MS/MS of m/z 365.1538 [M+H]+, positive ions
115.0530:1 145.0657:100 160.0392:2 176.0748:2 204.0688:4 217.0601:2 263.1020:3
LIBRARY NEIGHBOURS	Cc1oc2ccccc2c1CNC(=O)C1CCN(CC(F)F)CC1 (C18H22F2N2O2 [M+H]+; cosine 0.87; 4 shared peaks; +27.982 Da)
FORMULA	C18H24N2O4S
RDBE	8
SMILES	CCS(=O)(=O)N1CCC(C(=O)NC(C)c2cc3ccccc3o2)CC1
INSTRUMENT	Bruker timsTOF Pro 2
COLLISION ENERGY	20 eV
CCS	274.8
